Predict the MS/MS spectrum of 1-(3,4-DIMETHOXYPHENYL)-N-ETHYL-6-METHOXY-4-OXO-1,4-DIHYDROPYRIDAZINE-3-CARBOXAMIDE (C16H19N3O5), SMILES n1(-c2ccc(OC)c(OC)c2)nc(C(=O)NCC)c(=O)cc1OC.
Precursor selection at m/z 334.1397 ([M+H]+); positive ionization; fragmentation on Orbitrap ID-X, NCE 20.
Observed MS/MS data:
big peaks, > 30 %: 289.082 [C14H13N2O5+]	334.140 [C16H20N3O5+]
mid-size peaks, 5–30 %: 152.070	155.070	165.066
small peaks, ≤ 5 %: 137.060 [C8H9O2+]	205.086	233.081	261.076
